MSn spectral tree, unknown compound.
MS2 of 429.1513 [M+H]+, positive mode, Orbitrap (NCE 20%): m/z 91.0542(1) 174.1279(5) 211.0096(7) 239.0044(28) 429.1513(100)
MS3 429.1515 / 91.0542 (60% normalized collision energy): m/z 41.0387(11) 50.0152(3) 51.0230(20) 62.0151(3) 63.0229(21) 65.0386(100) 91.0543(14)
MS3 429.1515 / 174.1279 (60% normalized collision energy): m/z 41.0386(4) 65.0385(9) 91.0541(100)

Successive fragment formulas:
C22H26ClN4OS+, minus C15H19ClN4OS gives C7H7+
C22H26ClN4OS+, minus C10H10ClN3OS gives C12H16N+
formula	C22H25ClN4OS
smiles	CN(CC(=O)NC1CCN(Cc2ccccc2)CC1)c1nc2c(Cl)cccc2s1
